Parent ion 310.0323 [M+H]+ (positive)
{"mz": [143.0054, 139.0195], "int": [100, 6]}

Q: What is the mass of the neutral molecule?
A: 309.0251
Q: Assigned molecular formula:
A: C12H9ClFN5S
Q: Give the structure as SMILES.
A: c12nnn(C)c1ncnc2SCc1c(F)cccc1Cl
Q: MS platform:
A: Orbitrap ID-X
Q: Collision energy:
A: 30% (normalized)
